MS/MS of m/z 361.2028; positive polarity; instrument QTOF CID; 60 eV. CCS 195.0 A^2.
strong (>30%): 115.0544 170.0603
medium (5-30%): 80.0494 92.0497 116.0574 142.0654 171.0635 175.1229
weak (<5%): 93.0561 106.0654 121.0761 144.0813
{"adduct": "[M+H]+", "formula": "C22H24N4O", "smiles": "O=C(NC1CCN(Cc2ccncc2)CC1)c1ccc(-c2ccccc2)[nH]1"}
